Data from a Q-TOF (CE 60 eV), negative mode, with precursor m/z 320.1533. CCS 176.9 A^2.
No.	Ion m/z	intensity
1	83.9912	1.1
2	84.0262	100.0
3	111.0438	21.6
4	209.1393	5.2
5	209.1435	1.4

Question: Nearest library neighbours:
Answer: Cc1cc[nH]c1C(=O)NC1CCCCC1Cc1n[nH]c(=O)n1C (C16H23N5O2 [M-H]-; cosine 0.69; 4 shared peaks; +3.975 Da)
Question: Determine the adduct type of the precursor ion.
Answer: [M-H]-
Question: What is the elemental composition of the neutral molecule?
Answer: C15H20FN5O2
Question: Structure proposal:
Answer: Cn1c(CC2CCCCC2NC(=O)c2cc(F)c[nH]2)n[nH]c1=O
